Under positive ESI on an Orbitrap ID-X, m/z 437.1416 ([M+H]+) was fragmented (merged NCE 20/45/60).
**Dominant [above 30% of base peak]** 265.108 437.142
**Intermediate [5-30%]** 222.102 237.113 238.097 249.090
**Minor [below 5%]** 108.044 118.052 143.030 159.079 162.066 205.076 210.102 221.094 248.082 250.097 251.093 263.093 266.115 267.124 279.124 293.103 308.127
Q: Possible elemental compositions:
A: C12H24Cl2F6N6 (-0.1 ppm), C23H18F2N4O3 (-0.9 ppm), C11H27ClFN8O3PS (+1.4 ppm); 126 CHNOPSFCl formulas within 5 ppm
Q: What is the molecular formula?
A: C23H18F2N4O3
Q: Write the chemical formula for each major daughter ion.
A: 265.108 C15H13N4O+; 238.097 C14H12N3O+; 237.113 C14H13N4+
Q: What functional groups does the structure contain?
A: amide, benzene ring, pyrazole, pyrimidine, aryl fluoride
Q: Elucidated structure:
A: O=C(COc1ccc(F)c(F)c1)N1CCc2c(nc3cc(-c4ccccc4)[nH]n3c2=O)C1
Q: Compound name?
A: 6-[2-(3,4-difluorophenoxy)acetyl]-2-phenyl-5,6,7,8-tetrahydropyrazolo[1,5-a]pyrido[3,4-d]pyrimidin-9(1H)-one
